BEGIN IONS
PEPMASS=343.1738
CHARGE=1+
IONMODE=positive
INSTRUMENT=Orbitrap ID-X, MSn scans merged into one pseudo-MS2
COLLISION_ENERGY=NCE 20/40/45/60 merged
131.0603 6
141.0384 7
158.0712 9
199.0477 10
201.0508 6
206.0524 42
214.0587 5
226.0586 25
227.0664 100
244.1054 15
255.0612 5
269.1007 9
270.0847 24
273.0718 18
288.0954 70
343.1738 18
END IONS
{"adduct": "[M+H]+", "formula": "C16H21F3N4O", "precursor_ion": "C16H22F3N4O+", "fragments": "270.0847 C12H11F3N3O+; 269.1007 C12H12F3N4+; 244.1054 C11H13F3N3+; 226.0586 C10H7F3N3+; 206.0524 C10H6F2N3+", "smiles": "CC(C)CNC(=O)c1cc2nc(C(C)(C)C)cc(C(F)(F)F)n2n1"}
